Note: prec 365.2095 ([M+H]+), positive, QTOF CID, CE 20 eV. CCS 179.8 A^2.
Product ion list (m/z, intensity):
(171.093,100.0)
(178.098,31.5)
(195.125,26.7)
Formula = C20H24N6O
Rdbe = 12
Smiles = c1ccnn1-c1ccc(C(C)NC(=O)N2CCC(c3ccn[nH]3)CC2)cc1
